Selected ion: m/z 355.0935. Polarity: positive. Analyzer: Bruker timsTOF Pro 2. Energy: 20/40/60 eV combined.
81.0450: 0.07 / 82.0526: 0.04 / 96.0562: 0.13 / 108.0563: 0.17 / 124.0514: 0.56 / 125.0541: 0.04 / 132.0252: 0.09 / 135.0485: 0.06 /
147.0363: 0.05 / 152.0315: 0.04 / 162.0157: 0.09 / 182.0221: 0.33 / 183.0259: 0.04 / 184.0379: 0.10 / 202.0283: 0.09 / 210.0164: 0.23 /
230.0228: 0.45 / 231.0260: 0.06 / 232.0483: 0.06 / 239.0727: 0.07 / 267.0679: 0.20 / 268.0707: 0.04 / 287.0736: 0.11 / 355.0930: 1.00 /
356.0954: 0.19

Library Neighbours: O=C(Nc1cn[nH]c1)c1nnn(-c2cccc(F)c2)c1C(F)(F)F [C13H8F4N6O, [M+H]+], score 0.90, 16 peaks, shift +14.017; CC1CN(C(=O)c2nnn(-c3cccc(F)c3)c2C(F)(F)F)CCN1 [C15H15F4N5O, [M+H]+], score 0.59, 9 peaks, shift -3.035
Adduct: [M+H]+
Formula: C14H10F4N6O
Rdbe: 11
Groups: amide; benzene ring; pyrazole; trifluoromethyl; aryl fluoride
Smiles: c1(C(F)(F)F)c(C(=O)Nc2cnn(C)c2)nnn1-c1ccc(F)cc1
Name: 1-(4-fluorophenyl)-N-(1-methyl-1H-pyrazol-4-yl)-5-(trifluoromethyl)-1H-1,2,3-triazole-4-carboxamide
